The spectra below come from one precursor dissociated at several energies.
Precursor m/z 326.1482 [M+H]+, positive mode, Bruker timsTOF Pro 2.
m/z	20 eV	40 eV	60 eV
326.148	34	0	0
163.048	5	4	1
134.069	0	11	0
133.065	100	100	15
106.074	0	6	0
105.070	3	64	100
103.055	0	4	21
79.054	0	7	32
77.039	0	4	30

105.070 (C8H9+) becomes the base peak at high energy, while 133.065 (C9H9O+) holds that role at low energy.
{"fragments": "133.065 C9H9O+, 105.070 C8H9+, 103.055 C8H7+, 77.039 C6H5+", "formula": "C16H18F3N3O", "smiles": "n1ccn(CC(F)(F)F)c1CN(C)C(=O)c1cccc(C)c1C", "name": "N,2,3-trimethyl-N-{[1-(2,2,2-trifluoroethyl)-1H-imidazol-2-yl]methyl}benzamide"}
